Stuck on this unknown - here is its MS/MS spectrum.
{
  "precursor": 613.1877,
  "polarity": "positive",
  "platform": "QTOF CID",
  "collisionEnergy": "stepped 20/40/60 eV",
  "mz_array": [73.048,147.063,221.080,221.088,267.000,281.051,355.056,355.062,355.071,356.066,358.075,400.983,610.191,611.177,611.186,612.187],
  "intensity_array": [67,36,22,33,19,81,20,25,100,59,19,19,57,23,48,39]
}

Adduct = [2M+Na]+
Neutral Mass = 295.0991
Precursor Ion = C26H34N6NaO6S2+
Formula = C13H17N3O3S
Rdbe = 7
Smiles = O=S(=O)(CCNC(=O)c1cccc2cc[nH]c12)NCC
